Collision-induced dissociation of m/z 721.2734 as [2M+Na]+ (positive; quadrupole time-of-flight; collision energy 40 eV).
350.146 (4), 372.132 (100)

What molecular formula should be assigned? C20H19N3O3.
